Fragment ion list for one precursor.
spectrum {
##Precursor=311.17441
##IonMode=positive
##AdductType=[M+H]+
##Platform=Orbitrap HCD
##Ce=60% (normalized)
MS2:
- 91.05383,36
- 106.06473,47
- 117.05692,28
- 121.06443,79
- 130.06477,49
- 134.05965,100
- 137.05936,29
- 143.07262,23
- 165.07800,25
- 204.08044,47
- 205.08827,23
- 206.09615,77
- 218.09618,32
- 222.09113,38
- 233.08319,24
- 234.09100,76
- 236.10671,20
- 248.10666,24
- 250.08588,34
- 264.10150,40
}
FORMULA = C19H22N2O2
GROUPS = methoxy, primary amine, benzene ring, indole
SMILES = CCOc1ccc(C(CN)c2c[nH]c3ccccc23)cc1OC
